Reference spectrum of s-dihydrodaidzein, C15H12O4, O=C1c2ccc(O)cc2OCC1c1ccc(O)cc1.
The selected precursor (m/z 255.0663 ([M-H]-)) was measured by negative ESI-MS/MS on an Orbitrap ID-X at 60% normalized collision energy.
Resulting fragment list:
#MZ	RA [%]	Ion
91.018	100	C6H3O-
149.023	71	C8H5O3-
135.008	26	C7H3O3-
121.029	24	C7H5O2-
93.034	12	C6H5O-
153.018	11
41.003	6	C2HO-
133.029	5	C8H5O2-
